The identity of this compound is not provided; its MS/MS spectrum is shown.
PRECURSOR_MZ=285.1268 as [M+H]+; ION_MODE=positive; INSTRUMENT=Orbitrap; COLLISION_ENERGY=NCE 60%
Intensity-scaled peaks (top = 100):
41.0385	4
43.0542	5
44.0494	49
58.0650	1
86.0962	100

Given [M+H]+, one obtains M = 285.1268 - 1.0073 = 284.1195 Da.
formula_candidates=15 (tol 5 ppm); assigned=C13H20N2O3S; error=+0.2 ppm; rdbe=5
Breaking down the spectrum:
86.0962 C5H12N+, loss of C8H9NO3S
44.0494 C2H6N+, loss of C11H15NO3S
43.0542 C3H7+, loss of C10H14N2O3S
41.0385 C3H5+, loss of C10H16N2O3S
Fragment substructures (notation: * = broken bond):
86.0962 *C(C)NCCC
On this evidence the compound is Articaine (C13H20N2O3S), SMILES C(=O)(OC)c1scc(C)c1NC(=O)C(C)NCCC.
Can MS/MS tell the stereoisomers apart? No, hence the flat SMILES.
